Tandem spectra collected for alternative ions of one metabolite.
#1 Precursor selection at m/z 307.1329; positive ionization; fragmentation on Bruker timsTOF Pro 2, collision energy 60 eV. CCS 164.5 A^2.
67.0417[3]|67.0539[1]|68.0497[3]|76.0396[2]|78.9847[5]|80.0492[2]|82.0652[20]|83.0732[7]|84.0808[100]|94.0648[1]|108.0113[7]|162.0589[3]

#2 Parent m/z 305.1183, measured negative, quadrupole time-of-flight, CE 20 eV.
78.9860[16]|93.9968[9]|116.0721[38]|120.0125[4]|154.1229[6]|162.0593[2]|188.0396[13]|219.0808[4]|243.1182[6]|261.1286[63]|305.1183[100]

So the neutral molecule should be 306.1256 from 307.1329 as [M+H]+; 306.1256 from 305.1183 as [M-H]-.
Neutral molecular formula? C12H22N2O5S. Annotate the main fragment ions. from the [M+H]+ precursor, 108.0113 C2H6NO2S+; 84.0808 C5H10N+; 83.0732 C5H9N+; 82.0652 C5H8N+; 78.9847 CH3O2S+. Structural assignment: CC(C)N(CC(=O)O)C(=O)C1CCN(S(C)(=O)=O)CC1.
